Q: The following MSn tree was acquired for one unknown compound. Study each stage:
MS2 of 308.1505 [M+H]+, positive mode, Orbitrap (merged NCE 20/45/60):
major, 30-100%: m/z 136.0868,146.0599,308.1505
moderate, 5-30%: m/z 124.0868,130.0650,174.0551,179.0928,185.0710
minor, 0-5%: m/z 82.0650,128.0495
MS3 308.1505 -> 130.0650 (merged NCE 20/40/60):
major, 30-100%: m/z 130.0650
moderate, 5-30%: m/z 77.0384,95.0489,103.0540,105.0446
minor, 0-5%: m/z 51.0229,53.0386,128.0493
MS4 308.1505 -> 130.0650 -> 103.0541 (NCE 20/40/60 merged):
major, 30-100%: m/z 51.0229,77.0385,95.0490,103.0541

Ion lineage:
C17H18N5O+ -(C8H10N4O)-> C9H8N+ -(CHN)-> C8H7+
formula: C17H17N5O
smiles: n1nc2n(c1CNC(=O)c1ccc3ccccc3n1)CCCC2
